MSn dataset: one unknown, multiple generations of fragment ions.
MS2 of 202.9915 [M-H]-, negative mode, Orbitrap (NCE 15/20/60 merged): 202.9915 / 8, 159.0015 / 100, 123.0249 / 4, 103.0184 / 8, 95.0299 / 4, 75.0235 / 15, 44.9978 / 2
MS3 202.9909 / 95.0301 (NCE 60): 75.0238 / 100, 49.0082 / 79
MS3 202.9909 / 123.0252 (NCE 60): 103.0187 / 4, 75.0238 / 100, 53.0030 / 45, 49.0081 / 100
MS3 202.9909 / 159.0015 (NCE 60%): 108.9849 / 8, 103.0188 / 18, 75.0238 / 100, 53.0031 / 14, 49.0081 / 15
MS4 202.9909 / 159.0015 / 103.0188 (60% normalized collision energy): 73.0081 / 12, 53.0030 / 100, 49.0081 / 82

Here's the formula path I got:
C8H5ClFO3-, minus C2HClO3 gives C6H4F-
C8H5ClFO3-, minus CHClO2 gives C7H4FO-
C8H5ClFO3-, minus CO2 gives C7H5ClFO-, minus ClFH2 gives C7H3O-
FORMULA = C8H6ClFO3
SMILES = O=C(O)C(O)c1ccc(Cl)cc1F
